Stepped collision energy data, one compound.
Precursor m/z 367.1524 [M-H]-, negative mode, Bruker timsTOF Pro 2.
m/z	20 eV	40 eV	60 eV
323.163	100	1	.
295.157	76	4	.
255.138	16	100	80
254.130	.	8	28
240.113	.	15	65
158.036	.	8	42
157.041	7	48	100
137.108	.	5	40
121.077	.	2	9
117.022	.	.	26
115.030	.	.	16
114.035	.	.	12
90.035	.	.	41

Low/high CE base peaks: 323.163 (C17H19N6O-) / 157.041 (C9H5N2O-).
- For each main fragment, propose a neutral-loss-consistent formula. 323.163 C17H19N6O-, 254.130 C15H16N3O-, 240.113 C14H14N3O-, 158.036 C8H4N3O-, 157.041 C9H5N2O-, 137.108 C8H13N2-, 90.035 C6H4N-
- Determine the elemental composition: C18H20N6O3
- Report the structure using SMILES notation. Cn1nc(C(C)(C)C)cc1C(=O)Nc1cccc(-n2cc(C(=O)O)nn2)c1
